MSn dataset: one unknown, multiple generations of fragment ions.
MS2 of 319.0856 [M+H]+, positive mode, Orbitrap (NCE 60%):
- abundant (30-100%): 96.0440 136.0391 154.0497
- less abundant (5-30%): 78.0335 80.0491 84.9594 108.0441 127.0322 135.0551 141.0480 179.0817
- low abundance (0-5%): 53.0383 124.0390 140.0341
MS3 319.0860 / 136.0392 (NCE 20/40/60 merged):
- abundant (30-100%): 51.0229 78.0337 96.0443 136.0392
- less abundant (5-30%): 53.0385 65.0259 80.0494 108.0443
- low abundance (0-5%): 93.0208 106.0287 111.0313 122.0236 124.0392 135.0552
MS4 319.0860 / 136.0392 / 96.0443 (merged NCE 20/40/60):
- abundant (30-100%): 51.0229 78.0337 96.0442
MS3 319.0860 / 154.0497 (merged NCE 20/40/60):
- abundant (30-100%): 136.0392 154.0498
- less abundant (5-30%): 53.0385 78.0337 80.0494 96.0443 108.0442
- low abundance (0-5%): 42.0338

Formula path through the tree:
C14H15N4O3S+, minus C7H9N3OS gives C7H6NO2+, minus C2O gives C5H6NO+
- Based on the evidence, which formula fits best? C14H14N4O3S
- Compound: 4-(2-methoxypyridine-3-carbonyl)-1-(1,3-thiazol-2-yl)piperazin-2-one
- Best-matching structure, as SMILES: COc1ncccc1C(=O)N1CCN(c2nccs2)C(=O)C1
